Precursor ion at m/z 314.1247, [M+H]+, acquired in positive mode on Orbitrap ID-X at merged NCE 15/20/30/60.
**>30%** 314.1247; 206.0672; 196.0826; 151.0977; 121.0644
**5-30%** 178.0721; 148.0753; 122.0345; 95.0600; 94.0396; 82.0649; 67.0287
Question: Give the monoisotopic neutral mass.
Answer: 313.1175
Question: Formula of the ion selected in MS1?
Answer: C15H16N5O3+
Question: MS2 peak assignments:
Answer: 206.0672 C8H8N5O2+, 178.0721 C7H8N5O+, 121.0644 C8H9O+
Question: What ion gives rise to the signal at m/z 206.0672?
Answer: C8H8N5O2+
Question: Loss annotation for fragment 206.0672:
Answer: C7H8O
Question: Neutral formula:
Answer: C15H15N5O3
Question: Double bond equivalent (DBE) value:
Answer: 11
Question: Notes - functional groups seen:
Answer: ketone; methoxy; benzene ring; pyrimidine
Question: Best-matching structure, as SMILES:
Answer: c1cc(C(=O)Cn2cnc3c(nnn3CC)c2=O)ccc1OC
